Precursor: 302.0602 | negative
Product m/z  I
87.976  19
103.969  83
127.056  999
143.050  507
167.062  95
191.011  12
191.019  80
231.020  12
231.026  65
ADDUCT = [M-H]-
FORMULA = C14H13N3O3S
PRECURSOR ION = C14H12N3O3S-
SMILES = CCc1nc(NS(=O)(=O)c2ccc3ccccc3c2)no1
INSTRUMENT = Bruker timsTOF Pro 2
COLLISION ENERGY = 60 eV
CCS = 261.7
